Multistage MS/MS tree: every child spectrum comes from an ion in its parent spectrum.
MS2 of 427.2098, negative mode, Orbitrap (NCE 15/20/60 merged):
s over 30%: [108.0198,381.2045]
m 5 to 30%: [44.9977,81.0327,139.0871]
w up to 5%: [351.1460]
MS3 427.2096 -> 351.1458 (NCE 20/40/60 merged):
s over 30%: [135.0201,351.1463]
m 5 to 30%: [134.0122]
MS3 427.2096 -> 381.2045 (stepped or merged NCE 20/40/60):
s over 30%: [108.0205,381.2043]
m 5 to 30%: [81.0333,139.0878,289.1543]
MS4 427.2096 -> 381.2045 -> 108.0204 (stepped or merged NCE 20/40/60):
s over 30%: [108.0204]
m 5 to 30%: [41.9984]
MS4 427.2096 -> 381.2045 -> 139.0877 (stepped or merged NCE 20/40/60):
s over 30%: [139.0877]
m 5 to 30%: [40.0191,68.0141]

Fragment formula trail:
C21H27N6O4- -(CH2O2)-> C20H25N6O2- -(C16H23N3O)-> C4H2N3O-
C21H27N6O4- -(CH2O2)-> C20H25N6O2- -(C13H14N4O)-> C7H11N2O-
ADDUCT	[M+HCOO]-
FORMULA	C20H26N6O2
SMILES	O=C(Nc1cnn(Cc2ccncc2)c1)C1CCCN(C(=O)N2CCCC2)C1
